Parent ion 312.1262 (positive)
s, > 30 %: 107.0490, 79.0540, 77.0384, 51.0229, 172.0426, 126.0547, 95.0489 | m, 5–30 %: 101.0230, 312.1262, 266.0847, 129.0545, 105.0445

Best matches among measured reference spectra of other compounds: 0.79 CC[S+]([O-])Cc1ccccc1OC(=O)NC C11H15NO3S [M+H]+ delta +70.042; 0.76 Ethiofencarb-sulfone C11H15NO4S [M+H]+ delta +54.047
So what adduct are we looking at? [M+H]+
Which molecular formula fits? C15H21NO4S
Can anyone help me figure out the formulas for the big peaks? 172.0426 C7H10NO2S+, 126.0547 C6H8NO2+, 107.0490 C7H7O+, 101.0230 C4H5O3+, 95.0489 C6H7O+, 79.0540 C6H7+, 77.0384 C6H5+, 51.0229 C4H3+
Propose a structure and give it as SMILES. CCOC(=O)CCC(=O)N1CCSC(c2ccco2)CC1
MS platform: Orbitrap ID-X, MSn scans merged into one pseudo-MS2
Which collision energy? stepped or merged NCE 15/20/40/60
